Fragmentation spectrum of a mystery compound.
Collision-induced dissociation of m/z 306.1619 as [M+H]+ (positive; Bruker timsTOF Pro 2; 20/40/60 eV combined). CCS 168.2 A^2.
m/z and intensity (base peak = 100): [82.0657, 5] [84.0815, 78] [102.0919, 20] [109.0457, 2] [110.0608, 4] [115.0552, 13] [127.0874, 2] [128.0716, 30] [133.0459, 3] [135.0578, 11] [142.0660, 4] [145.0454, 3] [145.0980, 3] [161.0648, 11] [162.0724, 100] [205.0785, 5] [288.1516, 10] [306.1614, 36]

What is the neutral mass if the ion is [M+H]+? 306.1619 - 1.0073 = 305.1546 Da.
A 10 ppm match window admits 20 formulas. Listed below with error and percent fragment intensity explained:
C7H22F2N7O2P +1.8 ppm, 82%
C16H20FN3O2 +2.2 ppm, 100%
C9H17F2N9O +7.2 ppm, 80%
C11H23N5O3S +8.1 ppm, 91%
Result: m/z 133.0459 explained (C9H6F+, C16H20FN3O2); not explained (C11H23N5O3S).
Result: C16H20FN3O2 explains the most MS/MS signal at +2.2 ppm, RDBE 8.
What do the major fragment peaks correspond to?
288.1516 C16H19FN3O+, loss of water (H2O)
162.0724 C10H9FN+, loss of C6H12N2O2
161.0648 C10H8FN+, loss of C6H13N2O2
128.0716 C6H10NO2+, loss of C10H11FN2
102.0919 C5H12NO+, loss of C11H9FN2O
84.0815 C5H10N+, loss of C11H11FN2O2
82.0657 C5H8N+, loss of C11H13FN2O2
These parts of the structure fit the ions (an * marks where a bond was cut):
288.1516 *C1(C)CCN(C(=O)NCCc2c[nH]c3cc(F)ccc23)C1
162.0724 *CCc1c[nH]c2cc(F)ccc12
161.0648 *CCc1c[nH]c2cc(F)ccc12
128.0716 *C(=O)N1CCC(C)(O)C1
Note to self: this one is C1(C)(O)CCN(C(=O)NCCc2c[nH]c3cc(F)ccc23)C1, C16H20FN3O2.
